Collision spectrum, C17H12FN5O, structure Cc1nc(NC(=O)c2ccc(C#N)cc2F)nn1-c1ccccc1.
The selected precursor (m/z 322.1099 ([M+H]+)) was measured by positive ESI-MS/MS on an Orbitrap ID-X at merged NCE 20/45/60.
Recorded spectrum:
small peaks at m/z 90.0335; 103.0538.
mid-size peaks at m/z 95.0488; 65.0383; 89.0382; 105.0444; 77.0383; 148.0307.
big peaks at m/z 304.0994; 322.1097; 117.0444; 148.0190.
